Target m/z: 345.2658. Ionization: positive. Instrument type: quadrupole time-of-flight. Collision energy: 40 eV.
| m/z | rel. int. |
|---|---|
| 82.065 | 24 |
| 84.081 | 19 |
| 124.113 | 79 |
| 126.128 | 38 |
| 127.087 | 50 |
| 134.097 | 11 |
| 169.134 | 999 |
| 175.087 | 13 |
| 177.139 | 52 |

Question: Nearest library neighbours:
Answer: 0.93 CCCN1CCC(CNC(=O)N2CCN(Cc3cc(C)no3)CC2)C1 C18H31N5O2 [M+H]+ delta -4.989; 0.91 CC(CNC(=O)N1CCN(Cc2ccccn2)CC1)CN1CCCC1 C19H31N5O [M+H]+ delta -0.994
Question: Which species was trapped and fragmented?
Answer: [M+H]+
Question: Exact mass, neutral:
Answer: 344.2576
Question: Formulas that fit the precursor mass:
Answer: C20H32N4O (+2.6 ppm), C20H40S2 (+4.0 ppm), C13H29FN10 (+7.1 ppm); 10 CHNOPSFCl formulas within 10 ppm
Question: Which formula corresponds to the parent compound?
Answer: C20H32N4O
Question: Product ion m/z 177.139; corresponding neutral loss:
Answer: C9H16N2O
Question: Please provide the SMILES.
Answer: CCCN1CCC(CNC(=O)N2CCCN(c3ccccc3)CC2)C1
